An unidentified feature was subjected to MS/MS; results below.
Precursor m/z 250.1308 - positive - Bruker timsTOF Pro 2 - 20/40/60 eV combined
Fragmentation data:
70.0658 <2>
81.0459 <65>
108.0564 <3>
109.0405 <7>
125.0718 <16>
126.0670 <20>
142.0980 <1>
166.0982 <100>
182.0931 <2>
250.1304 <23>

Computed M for [M+H]+: 250.1308 - 1.0073 = 249.1235
9 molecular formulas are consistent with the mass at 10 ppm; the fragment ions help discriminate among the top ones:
C8H16FN5O3 -0.8 ppm, 100%
C9H20N3O3P -2.8 ppm, 51%
C11H15N5O2 +3.8 ppm, 100%
C6H16ClN9 +7.2 ppm, 82%
Rather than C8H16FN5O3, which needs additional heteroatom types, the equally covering C11H15N5O2 is selected (+3.8 ppm, RDBE 7).
Explained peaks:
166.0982 C8H12N3O+, loss of C3H4N2O
126.0670 C5H8N3O+, loss of C6H8N2O
125.0718 C6H9N2O+, loss of C5H7N3O
109.0405 C5H5N2O+, loss of C6H11N3O
81.0459 C4H5N2+, loss of C7H11N3O2
Cleavage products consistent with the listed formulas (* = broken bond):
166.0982 *C(C)(C)NC(=O)Cn1cccn1
126.0670 *NC(=O)Cn1cccn1
125.0718 *C(C)(C)c1nc(C)no1
109.0405 *C(=O)Cn1cccn1
It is N-[2-(3-methyl-1,2,4-oxadiazol-5-yl)propan-2-yl]-2-(1H-pyrazol-1-yl)acetamide, C11H15N5O2; SMILES string Cc1noc(C(C)(C)NC(=O)Cn2cccn2)n1.
